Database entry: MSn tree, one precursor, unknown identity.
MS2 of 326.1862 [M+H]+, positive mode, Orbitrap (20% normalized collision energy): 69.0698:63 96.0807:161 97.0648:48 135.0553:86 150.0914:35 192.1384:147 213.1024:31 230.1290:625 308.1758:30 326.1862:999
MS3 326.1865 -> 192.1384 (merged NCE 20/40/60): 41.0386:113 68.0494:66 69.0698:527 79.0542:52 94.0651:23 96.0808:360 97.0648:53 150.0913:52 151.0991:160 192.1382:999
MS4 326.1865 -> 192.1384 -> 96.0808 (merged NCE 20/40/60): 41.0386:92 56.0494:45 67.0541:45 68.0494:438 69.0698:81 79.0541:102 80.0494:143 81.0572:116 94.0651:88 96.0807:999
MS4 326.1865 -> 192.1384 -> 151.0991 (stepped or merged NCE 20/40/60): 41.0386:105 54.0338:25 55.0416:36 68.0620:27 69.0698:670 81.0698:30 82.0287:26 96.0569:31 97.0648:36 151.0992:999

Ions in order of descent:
C19H24N3O2+ -(C7H6N2O)-> C12H18NO+ -(C6H8O)-> C6H10N+
C19H24N3O2+ -(C7H6N2O)-> C12H18NO+ -(C3H5)-> C9H13NO+
- Deduce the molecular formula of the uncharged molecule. C19H23N3O2
- Structure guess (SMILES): O=C(C1CCCC1)N1CC2CCC2(Nc2nc3ccccc3o2)C1
